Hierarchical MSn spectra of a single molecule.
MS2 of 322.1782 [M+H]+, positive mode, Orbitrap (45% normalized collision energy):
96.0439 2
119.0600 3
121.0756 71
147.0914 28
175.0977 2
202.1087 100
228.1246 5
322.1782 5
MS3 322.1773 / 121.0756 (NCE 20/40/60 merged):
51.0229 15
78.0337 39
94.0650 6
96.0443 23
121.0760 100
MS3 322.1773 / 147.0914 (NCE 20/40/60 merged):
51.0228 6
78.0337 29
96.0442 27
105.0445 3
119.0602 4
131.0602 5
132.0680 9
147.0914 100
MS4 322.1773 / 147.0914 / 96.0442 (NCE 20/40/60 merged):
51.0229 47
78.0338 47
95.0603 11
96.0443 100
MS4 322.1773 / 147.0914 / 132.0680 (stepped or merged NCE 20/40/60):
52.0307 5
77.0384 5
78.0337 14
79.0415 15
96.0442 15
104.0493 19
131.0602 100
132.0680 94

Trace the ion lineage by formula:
C17H20N7+, minus C10H11N5 gives C7H9N2+
C17H20N7+, minus C8H9N5 gives C9H11N2+, minus CH3 gives C8H8N2+
Q: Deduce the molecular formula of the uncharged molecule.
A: C17H19N7
Q: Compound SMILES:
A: Cc1cnn(-c2cc(N3CCN(c4ccccn4)CC3)ncn2)c1
